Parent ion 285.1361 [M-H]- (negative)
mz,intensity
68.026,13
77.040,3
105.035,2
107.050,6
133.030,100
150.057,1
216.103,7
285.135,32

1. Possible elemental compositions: C15H18N4O2 (+1.4 ppm), C11H23FO7 (+2.1 ppm), C12H22ClF3N2 (+3.5 ppm), C9H20F2N4O4 (-6.6 ppm), C8H23N4O5P (+9.7 ppm); 24 CHNOPSFCl formulas within 10 ppm
2. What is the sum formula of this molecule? C15H18N4O2
3. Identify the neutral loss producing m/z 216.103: C2H3N3
4. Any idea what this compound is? 2-(2-hydroxyphenyl)-1-[(2S)-2-[(1H-1,2,3-triazol-1-yl)methyl]pyrrolidin-1-yl]ethan-1-one
5. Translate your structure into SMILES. O=C(Cc1ccccc1O)N1CCCC1Cn1ccnn1
6. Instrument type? Bruker timsTOF Pro 2
7. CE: stepped 20/40/60 eV
8. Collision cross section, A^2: 173.6
